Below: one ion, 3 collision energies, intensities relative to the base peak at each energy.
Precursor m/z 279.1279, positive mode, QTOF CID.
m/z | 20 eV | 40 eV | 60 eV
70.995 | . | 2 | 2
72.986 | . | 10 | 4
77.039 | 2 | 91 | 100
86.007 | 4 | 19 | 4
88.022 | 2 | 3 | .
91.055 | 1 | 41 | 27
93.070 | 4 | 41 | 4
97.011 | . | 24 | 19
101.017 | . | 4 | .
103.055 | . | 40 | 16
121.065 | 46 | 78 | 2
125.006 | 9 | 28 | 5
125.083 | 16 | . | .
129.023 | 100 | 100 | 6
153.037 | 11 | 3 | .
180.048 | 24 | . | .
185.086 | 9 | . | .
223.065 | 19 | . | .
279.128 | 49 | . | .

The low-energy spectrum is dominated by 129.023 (C3H5N4S+), the high-energy spectrum by 77.039 (C6H5+).
Precursor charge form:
[M+H]+
Predicted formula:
C13H18N4OS
Structure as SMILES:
C(C(C)C)n1nnnc1SCCOc1ccccc1
